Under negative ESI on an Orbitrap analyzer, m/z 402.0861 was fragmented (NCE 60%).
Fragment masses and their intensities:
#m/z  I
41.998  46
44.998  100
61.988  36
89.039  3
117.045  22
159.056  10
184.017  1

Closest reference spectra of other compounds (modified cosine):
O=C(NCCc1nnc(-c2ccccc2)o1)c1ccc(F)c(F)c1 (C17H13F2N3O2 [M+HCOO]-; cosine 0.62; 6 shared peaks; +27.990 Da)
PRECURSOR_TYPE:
[M+HCOO]-
Neutral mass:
357.0880
Candidate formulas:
C18H16ClN3O3 (-0.3 ppm), C15H20Cl2F3NO (+1.4 ppm), C9H9F6N9 (-1.7 ppm), C13H17Cl2N7O (+2.1 ppm), C12H19F3N3O2PS (-2.4 ppm); 49 CHNOPSFCl formulas within 5 ppm
Determine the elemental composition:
C18H16ClN3O3
Report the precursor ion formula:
C19H17ClN3O5-
Write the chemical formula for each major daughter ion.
159.056 C9H7N2O-, 117.045 C7H5N2-, 41.998 CNO-
SMILES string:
COc1cc(Cl)cc(C(=O)NCCc2nnc(-c3ccccc3)o2)c1
